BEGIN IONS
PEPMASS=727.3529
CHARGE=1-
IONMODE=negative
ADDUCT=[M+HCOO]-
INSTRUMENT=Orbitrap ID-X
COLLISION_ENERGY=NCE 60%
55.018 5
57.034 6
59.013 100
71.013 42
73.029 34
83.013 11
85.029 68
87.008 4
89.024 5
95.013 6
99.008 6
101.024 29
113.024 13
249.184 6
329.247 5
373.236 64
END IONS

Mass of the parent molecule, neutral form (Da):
682.3564
Determine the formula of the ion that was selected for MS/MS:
C36H55O15-
Assigned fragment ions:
373.236 C23H33O4-; 85.029 C4H5O2-; 59.013 C2H3O2-
The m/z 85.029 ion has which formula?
C4H5O2-
Mass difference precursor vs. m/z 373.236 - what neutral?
C13H22O11
Characteristic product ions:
113.024 = hexuronic-acid or hexose ring fragment, 59.013 = acetate or sugar cross-ring ion
Neutral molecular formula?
C35H54O13
Hydrogen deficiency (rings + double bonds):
9
Which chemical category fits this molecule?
Lipids and lipid-like molecules > Steroids and steroid derivatives > Steroid lactones
Structural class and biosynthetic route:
Terpenoids / Steroids / Cardenolides
Which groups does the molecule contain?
lactone; alcohol; glycoside; steroid-type tetracycle
Annotated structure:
CC1OC(OC2CCC3(C)C(CCC4C3CCC3(C)C(C5=CC(=O)OC5)CCC43O)C2)C(OC2OC(CO)C(O)C(O)C2O)C(O)C1O
